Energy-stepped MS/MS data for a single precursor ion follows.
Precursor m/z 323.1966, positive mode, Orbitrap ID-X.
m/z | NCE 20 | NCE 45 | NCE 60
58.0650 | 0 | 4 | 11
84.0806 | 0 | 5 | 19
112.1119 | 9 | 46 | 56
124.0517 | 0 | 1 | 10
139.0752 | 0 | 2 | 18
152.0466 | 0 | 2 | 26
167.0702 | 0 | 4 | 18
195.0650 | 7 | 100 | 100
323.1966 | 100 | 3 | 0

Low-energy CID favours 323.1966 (C17H27N2O4+), whereas high-energy CID favours 195.0650 (C10H11O4+).
adduct: [M+H]+
fragments: 195.0650 C10H11O4+; 167.0702 C9H11O3+; 152.0466 C8H8O3+; 139.0752 C8H11O2+; 124.0517 C7H8O2+; 112.1119 C7H14N+; 84.0806 C5H10N+; 58.0650 C3H8N+
formula: C17H26N2O4
smiles: C1CC(CNC(=O)c2cc(OC)c(OC)c(OC)c2)N(CC)C1
